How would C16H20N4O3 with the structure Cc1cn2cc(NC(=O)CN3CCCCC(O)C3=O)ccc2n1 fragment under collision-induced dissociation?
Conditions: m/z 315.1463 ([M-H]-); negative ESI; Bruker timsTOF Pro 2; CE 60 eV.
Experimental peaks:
119.0243: 203;
144.0221: 48;
146.0695: 366 <C5H10N2O3->;
146.0733: 999 <C8H8N3->;
172.0525: 276 <C9H6N3O->
CCS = 191.1
